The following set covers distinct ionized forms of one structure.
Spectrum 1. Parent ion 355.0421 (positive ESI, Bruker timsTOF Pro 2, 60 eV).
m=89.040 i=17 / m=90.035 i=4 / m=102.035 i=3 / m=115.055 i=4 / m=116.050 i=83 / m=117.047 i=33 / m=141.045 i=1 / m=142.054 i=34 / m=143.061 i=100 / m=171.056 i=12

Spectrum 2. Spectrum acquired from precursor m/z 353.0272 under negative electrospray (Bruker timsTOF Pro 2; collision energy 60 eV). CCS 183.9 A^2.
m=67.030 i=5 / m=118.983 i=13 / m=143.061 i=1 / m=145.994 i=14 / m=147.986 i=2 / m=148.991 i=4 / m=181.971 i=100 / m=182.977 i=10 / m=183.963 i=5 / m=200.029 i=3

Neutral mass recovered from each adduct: 354.0348 from 355.0421 as [M+H]+, 354.0345 from 353.0272 as [M-H]-.
- Which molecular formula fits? C17H11ClN4OS
- MS2 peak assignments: from the [M+H]+ precursor, 143.061 C9H7N2+, 90.035 C6H4N+, 89.040 C7H5+
- Give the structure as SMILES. s1c(NC(=O)c2cccc(-n3cccn3)c2)nc2ccc(Cl)cc12
- Proposed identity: N-(6-chloro-1,3-benzothiazol-2-yl)-3-(1H-pyrazol-1-yl)benzamide
